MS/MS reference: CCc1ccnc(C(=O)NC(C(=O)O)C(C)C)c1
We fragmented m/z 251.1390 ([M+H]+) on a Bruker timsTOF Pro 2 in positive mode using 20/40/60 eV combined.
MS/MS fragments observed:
m (5–30 %): [77.039 [C6H5+],187.123 [C12H15N2+],79.054,251.139 [C13H19N2O3+],134.061 [C8H8NO+],133.076 [C8H9N2+]]
s (> 30 %): [205.134 [C12H17N2O+],106.065 [C7H8N+]]
